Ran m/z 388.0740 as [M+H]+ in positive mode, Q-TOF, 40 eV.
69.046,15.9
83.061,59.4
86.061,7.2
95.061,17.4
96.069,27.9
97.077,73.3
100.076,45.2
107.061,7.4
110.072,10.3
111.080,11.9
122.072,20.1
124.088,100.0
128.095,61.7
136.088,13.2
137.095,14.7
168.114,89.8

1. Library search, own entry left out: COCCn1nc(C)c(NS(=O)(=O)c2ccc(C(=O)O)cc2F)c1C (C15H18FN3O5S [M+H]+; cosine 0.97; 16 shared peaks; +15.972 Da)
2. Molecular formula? C15H18ClN3O5S
3. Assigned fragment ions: 168.114 C8H14N3O+, 124.088 C6H10N3+, 122.072 C6H8N3+, 97.077 C5H9N2+, 96.069 C5H8N2+
4. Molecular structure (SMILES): COCCn1nc(C)c(NS(=O)(=O)c2ccc(C(=O)O)c(Cl)c2)c1C
